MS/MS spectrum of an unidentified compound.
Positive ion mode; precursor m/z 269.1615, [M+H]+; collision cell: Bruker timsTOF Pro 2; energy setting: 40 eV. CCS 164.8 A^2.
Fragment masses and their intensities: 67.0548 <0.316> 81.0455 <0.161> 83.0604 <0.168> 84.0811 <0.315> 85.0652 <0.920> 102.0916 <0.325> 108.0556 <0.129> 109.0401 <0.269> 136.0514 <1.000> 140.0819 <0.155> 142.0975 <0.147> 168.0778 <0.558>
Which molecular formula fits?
C12H20N4O3
Substance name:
3-[1-(2-methoxyethyl)-1H-pyrazol-4-yl]-1-[(oxolan-2-yl)methyl]urea
Best-matching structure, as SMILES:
C1(CNC(=O)Nc2cnn(CCOC)c2)CCCO1
